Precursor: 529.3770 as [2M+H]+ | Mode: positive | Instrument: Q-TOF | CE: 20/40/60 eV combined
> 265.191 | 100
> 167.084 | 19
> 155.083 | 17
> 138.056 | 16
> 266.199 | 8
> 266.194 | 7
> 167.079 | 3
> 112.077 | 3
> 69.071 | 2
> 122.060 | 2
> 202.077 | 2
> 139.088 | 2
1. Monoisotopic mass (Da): 264.1838
2. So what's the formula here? C15H24N2O2
3. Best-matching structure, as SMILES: CCC1CCCCCN1C(=O)c1cc(C(C)C)on1
